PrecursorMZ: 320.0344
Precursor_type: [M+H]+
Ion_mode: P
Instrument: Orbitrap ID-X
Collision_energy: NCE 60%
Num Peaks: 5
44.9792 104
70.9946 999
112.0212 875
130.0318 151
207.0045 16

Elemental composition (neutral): C14H13N3S3. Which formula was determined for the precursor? C14H14N3S3+. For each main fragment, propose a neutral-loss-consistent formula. 112.0212 C5H6NS+; 44.9792 CHS+. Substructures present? thioether, thiophene, thiazole, pyrimidine. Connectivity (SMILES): Cc1nc(CSc2ncnc3sc4c(c23)CCC4)cs1.
